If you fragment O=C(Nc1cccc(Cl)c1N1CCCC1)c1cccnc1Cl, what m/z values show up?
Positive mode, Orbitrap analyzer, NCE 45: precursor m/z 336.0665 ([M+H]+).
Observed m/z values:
126.0100|13
130.0646|2
139.9893|100
159.0912|5
193.0524|3
195.0681|13
282.0795|6
318.0560|2
